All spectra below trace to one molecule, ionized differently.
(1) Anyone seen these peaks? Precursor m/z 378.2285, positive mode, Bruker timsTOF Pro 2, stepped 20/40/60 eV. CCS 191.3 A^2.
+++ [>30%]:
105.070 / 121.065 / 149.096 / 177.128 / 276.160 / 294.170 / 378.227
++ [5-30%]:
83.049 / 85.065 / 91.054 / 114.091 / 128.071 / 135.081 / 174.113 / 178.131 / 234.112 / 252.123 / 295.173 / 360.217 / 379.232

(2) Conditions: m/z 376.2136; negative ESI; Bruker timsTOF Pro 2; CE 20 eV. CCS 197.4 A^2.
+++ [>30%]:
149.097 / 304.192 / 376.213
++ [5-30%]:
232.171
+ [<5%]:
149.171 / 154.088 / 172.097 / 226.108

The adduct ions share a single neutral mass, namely 377.2212 from 378.2285 as [M+H]+; 377.2209 from 376.2136 as [M-H]-.
What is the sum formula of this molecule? C21H31NO5
Formula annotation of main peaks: from the [M+H]+ precursor, 294.170 C16H24NO4+, 276.160 C16H22NO3+, 177.128 C12H17O+, 149.096 C10H13O+, 105.070 C8H9+
What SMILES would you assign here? Cc1ccc(C(C)C)c(OC(C)C(=O)N(CCC(=O)O)C2CCOCC2)c1
